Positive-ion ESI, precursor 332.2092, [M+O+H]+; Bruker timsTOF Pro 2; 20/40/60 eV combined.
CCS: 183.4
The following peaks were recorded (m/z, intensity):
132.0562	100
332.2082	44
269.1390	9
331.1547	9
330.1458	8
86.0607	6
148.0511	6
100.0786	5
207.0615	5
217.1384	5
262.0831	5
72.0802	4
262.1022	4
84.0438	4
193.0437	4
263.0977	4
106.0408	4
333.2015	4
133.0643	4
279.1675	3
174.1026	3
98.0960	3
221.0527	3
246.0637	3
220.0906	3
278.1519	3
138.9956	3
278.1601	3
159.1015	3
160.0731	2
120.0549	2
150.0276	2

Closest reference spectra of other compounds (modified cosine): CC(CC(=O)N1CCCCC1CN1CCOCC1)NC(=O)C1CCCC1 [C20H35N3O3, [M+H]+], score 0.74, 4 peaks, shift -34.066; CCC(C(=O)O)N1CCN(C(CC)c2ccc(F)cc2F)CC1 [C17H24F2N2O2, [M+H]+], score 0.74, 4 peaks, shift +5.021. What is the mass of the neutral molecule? 315.2059. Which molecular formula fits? C17H25N5O. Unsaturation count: 8. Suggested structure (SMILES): CN(CC1CC1)CC1CN(Cc2cnc3cnccn23)CCO1. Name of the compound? (cyclopropylmethyl)({[4-({imidazo[1,2-a]pyrazin-3-yl}methyl)morpholin-2-yl]methyl})methylamine.
